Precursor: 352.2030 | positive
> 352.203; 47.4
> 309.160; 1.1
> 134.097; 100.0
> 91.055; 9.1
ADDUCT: [M+H]+
NEUTRAL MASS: 351.1947
FORMULA: C21H25N3O2
FRAGMENTS: 134.097 C9H12N+; 91.055 C7H7+
SMILES: CN(CCC(=O)Nc1ccc(N2CCCC2=O)cc1)Cc1ccccc1
INSTRUMENT: Bruker timsTOF Pro 2
COLLISION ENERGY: 20 eV
CCS: 195.9
